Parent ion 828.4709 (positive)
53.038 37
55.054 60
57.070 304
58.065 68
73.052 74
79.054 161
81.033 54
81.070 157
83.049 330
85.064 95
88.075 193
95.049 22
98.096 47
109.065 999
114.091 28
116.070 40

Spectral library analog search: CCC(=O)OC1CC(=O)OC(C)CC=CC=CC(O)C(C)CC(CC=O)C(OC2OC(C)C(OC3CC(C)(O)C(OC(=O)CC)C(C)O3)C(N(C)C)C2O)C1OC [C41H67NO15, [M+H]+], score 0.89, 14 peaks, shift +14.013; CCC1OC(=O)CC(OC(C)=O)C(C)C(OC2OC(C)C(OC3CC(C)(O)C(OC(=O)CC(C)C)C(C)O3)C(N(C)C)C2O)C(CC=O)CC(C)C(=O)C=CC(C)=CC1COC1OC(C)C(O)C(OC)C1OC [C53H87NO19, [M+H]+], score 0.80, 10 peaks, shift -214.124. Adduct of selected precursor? [M+H]+. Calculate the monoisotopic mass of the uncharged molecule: 827.4667. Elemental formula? C42H69NO15. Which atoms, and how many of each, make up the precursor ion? C42H70NO15+. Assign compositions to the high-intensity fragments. 109.065 C7H9O+; 83.049 C5H7O+; 57.070 C4H9+. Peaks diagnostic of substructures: 57.070 = butyl cation. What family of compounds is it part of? Organic oxygen compounds > Organooxygen compounds > Carbohydrates and carbohydrate conjugates. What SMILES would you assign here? COC1C(OC(C)=O)CC(=O)OC(C)CC=CC=CC(O)C(C)CC(CC=O)C1OC1OC(C)C(OC2CC(C)(O)C(OC(=O)CC(C)C)C(C)O2)C(N(C)C)C1O. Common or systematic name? josamycin. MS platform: Orbitrap ID-X. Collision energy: NCE 60%.
